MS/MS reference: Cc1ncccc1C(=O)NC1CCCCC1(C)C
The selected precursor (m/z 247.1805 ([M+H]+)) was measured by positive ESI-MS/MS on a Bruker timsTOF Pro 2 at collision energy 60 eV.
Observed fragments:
92.050	100	C6H6N+
120.045	32	C7H6NO+
65.039	14	C5H5+
94.066	10	C6H8N+
78.034	3	C5H4N+
137.072	2	C7H9N2O+
